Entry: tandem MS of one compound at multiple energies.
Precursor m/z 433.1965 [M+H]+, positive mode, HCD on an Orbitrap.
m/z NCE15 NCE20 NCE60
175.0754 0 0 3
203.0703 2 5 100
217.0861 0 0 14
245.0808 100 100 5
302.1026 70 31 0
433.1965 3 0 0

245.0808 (C14H13O4+) is most intense at low collision energy but is overtaken by 203.0703 (C12H11O3+) at high collision energy.
Formula: C22H28N2O7
Class: Carboxylic acids and derivatives
Smiles: Cc1c(CCC(=O)NCC(=O)NC(CC(C)C)C(=O)O)c(=O)oc2c(C)c(O)ccc12
Name: EiM07-28458
